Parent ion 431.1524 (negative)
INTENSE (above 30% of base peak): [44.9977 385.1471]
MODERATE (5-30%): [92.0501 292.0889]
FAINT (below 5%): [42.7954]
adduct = [M+HCOO]-
neutral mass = 386.1543
formula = C23H19FN4O
precursor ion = C24H20FN4O3-
neutral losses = CH2O2 (formic acid from the adduct) to 385.1471
smiles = N(Cc1cn(-c2ccccc2)nc1-c1ccc(F)cc1)C(=O)Cc1cccnc1
instrument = Orbitrap ID-X
collision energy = NCE 20
